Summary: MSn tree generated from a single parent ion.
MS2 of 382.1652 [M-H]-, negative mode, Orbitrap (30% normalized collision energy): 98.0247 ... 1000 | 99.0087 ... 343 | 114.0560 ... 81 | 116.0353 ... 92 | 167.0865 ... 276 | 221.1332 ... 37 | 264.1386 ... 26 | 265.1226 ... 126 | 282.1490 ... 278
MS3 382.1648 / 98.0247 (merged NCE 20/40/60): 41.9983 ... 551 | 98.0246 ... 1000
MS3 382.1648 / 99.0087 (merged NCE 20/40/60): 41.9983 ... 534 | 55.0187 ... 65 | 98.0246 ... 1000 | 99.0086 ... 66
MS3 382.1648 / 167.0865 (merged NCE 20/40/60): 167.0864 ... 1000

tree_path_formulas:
C22H24NO5-, minus C18H20O3 gives C4H4NO2-
C22H24NO5-, minus C18H21NO2 gives C4H3O3-
C22H24NO5-, minus C9H13NO5 gives C13H11-
{"formula": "C22H25NO5", "class": "Benzenoids > Benzene and substituted derivatives > Biphenyls and derivatives", "name": "Sacubitrilat", "smiles": "CC(CC(Cc1ccc(-c2ccccc2)cc1)NC(=O)CCC(=O)O)C(=O)O"}
